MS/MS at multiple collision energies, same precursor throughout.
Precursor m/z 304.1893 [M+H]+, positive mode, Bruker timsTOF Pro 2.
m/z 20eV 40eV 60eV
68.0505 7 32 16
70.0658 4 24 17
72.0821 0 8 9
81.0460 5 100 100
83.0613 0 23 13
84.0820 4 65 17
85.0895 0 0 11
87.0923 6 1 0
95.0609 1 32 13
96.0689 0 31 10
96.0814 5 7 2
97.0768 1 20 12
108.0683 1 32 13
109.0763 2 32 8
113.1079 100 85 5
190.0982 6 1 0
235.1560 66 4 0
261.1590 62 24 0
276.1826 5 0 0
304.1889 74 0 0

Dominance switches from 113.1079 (C6H13N2+) to 81.0460 (C4H5N2+) across the collision energy range.
What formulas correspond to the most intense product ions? 235.1560 C12H19N4O+, 113.1079 C6H13N2+, 109.0763 C6H9N2+, 108.0683 C6H8N2+, 97.0768 C5H9N2+, 96.0689 C5H8N2+, 95.0609 C5H7N2+, 85.0895 C5H11N+
Write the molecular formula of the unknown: C14H21N7O
State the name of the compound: 1-[(3R,4S)-3-(dimethylamino)-4-(1H-1,2,3-triazol-1-yl)pyrrolidin-1-yl]-3-(1H-pyrazol-4-yl)propan-1-one
Deduced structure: CN(C)C1CN(C(=O)CCc2cn[nH]c2)CC1n1ccnn1
